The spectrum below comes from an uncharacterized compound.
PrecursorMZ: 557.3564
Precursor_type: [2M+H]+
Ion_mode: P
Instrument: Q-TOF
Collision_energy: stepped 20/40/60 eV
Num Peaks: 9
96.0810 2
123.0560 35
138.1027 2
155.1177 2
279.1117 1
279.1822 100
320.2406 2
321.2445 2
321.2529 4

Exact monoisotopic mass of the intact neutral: 278.1743
Can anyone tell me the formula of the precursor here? C28H45N8O4+
Fragment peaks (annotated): 279.1822 C14H23N4O2+, 123.0560 C6H7N2O+
Looking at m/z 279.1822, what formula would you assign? C14H23N4O2+
Proposed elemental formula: C14H22N4O2
IHD? 6
Structural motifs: amide, tertiary amine, piperidine, morpholine, pyrazole
What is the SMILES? Cc1nn(C)cc1C(=O)N1CCOC2CCN(C)CC21
